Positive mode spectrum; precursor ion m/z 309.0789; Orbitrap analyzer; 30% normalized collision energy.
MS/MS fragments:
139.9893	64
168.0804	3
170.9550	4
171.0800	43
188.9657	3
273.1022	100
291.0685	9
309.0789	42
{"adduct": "[M+H]+", "candidate_formulas": "C9H9FN10S (-0.1 ppm), C18H13ClN2O (-0.1 ppm), C10H17ClN4O3S (+2.1 ppm); 35 CHNOPSFCl formulas within 5 ppm", "formula": "C18H13ClN2O", "groups": "amide; benzene ring; pyridine; aryl chloride", "smiles": "O=C(Nc1ccc2c3c(cccc13)CC2)c1cccnc1Cl"}
